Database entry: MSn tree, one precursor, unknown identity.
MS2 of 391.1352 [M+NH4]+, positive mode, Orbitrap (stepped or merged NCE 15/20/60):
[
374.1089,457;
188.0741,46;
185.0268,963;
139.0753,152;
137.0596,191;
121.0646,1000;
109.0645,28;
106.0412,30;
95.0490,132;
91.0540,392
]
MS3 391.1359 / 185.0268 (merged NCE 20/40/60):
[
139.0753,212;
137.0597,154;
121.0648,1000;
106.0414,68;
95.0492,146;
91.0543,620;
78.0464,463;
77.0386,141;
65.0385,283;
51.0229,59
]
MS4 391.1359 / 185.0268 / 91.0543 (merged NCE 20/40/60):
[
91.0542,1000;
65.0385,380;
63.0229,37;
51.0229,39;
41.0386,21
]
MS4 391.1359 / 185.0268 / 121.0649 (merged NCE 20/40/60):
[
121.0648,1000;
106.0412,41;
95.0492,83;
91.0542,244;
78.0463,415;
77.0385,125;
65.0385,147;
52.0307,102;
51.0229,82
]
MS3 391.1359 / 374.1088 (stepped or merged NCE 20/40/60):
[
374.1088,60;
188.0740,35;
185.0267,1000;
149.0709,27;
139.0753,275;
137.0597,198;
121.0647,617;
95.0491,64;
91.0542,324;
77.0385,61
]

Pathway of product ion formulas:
C16H27N2O5S2+, minus C8H18N2O2S gives C8H9O3S+, minus CH2O3S gives C7H7+
C16H27N2O5S2+, minus C8H18N2O2S gives C8H9O3S+, minus O2S gives C8H9O+
C16H27N2O5S2+, minus H3N gives C16H24NO5S2+
What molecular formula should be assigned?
C16H23NO5S2
Which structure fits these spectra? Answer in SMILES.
COc1ccc(S(=O)(=O)N2CCCC3(CCS(=O)(=O)C3)C2)c(C)c1
